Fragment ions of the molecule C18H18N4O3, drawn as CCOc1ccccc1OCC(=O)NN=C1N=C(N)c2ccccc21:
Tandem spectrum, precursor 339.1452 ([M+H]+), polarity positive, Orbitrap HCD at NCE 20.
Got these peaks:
30-100% | 173.082 [C9H9N4+]	339.145 [C18H19N4O3+]
5-30% | 158.071 [C9H8N3+]	159.079 [C9H9N3+]	161.082 [C8H9N4+]	201.077 [C10H9N4O+]	202.085 [C10H10N4O+]
0-5% | 146.071 [C8H8N3+]	151.075 [C9H11O2+]	185.058 [C10H7N3O+]	321.135 [C18H17N4O2+]	322.119 [C18H16N3O3+]
